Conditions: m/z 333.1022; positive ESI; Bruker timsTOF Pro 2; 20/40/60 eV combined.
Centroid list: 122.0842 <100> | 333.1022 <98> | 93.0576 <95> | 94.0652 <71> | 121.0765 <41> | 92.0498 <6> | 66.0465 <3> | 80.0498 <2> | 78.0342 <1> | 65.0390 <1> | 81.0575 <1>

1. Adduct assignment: [M+H]+
2. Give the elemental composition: C15H16N4O3S
3. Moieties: aniline nitrogen, sulfonamide, pyridine
4. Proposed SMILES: CCc1noc2ncc(S(=O)(=O)N(C)c3cccc(C)n3)cc12
